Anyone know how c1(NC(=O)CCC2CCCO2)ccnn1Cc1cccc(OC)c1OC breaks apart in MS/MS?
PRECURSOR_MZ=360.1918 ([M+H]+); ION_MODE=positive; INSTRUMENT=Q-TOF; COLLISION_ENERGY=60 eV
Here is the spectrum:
77.0393 35 C6H5+
91.0548 402 C7H7+
135.0445 641 C8H7O2+
136.0525 999 C6H6N3O+
